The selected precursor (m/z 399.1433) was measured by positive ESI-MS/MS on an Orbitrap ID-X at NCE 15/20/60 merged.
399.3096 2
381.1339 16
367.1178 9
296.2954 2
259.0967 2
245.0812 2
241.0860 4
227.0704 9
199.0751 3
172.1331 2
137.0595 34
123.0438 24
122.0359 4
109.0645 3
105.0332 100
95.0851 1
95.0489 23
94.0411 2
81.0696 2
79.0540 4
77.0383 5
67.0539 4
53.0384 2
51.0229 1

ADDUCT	[M+H]+
NEUTRAL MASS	398.1366
CANDIDATE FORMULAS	C14H23F5O7 (-0.9 ppm), C22H22O7 (-1.3 ppm), C21H25F3S2 (+2.6 ppm), C15H27FN2O5S2 (+3.7 ppm); 83 CHNOPSFCl formulas within 5 ppm
FORMULA	C22H22O7
DIAGNOSTIC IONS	105.0332 = benzoyl; 77.0383 = phenyl
CLASS	Benzoic acids and derivatives
SMILES	COC1C=C(COC(=O)c2ccccc2)C(O)C(OC(=O)c2ccccc2)C1O
